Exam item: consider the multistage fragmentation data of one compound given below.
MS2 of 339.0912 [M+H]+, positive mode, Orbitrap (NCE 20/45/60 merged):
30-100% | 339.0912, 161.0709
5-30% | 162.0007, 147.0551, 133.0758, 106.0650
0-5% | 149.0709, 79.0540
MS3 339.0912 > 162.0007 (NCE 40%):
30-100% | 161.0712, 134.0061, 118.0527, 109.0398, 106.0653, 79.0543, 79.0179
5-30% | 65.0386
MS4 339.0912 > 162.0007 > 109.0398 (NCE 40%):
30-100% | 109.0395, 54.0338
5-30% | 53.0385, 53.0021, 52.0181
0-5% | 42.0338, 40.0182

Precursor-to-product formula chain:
C17H15N4O2S+ -(C9H11N3O)-> C8H4NOS+
{"formula": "C17H14N4O2S", "smiles": "Cn1nccc1-c1ccc(CNC(=O)c2ccc3ncsc3c2)o1"}
